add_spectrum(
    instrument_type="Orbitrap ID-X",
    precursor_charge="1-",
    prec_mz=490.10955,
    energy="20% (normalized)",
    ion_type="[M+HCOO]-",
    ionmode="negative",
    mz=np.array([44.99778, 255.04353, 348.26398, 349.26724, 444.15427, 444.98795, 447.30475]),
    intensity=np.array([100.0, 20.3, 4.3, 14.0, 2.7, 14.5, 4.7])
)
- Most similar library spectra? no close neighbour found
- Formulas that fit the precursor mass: C21H20FN3O5S (+1.3 ppm), C20H19N3O9 (-1.8 ppm), C16H24ClN7O2S2 (-1.8 ppm), C20H22ClF2NO6 (+2.2 ppm), C17H24F4NO4PS (+3.1 ppm); 133 CHNOPSFCl formulas within 5 ppm
- Write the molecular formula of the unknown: C21H20FN3O5S
- Fragment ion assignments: 255.04353 C10H11N2O4S-
- Compound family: Pyridines and derivatives / Pyridinecarboxylic acids and derivatives
- Exam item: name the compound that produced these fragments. Basmisanil
- Proposed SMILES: Cc1onc(-c2ccc(F)cc2)c1COc1ccc(C(=O)N2CCS(=O)(=O)CC2)cn1
